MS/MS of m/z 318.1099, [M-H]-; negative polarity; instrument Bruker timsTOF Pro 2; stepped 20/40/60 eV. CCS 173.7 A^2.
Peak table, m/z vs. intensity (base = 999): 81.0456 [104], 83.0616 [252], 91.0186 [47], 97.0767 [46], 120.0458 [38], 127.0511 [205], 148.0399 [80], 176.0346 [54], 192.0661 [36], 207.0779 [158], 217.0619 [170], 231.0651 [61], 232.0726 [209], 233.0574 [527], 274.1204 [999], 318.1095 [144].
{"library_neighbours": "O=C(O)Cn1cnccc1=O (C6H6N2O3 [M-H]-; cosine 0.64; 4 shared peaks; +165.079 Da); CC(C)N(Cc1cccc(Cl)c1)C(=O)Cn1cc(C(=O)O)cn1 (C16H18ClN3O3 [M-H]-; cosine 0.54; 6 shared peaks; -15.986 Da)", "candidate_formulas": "C14H23FNO2PS (+0.2 ppm), C15H17N3O5 (+1.1 ppm), C11H23ClFNO6 (-8.2 ppm), C7H20Cl2FN9 (-9.7 ppm); 49 CHNOPSFCl formulas within 10 ppm", "formula": "C15H17N3O5", "fragments": "274.1204 C14H16N3O3-; 232.0726 C11H10N3O3-; 176.0346 C9H6NO3-; 148.0399 C8H6NO2-; 127.0511 C5H7N2O2-; 91.0186 C6H3O-; 83.0616 C4H7N2-; 81.0456 C4H5N2-", "smiles": "CC(C)c1noc(=O)n1CC(=O)NCc1ccc2c(c1)OCO2", "name": "N-[(1,3-dioxaindan-5-yl)methyl]-2-[5-oxo-3-(propan-2-yl)-4,5-dihydro-1,2,4-oxadiazol-4-yl]acetamide"}
